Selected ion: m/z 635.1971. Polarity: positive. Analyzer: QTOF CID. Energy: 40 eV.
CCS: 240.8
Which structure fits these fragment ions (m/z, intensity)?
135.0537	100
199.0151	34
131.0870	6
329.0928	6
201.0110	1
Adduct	[2M+Na]+
Neutral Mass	306.1038
Formula	C15H18N2O3S
Precursor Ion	C30H36N4NaO6S2+
Smiles	c1(CC)nc(CS(=O)(=O)C2CCCc3ccccc32)no1
Name	5-ethyl-3-[(1,2,3,4-tetrahydronaphthalene-1-sulfonyl)methyl]-1,2,4-oxadiazole
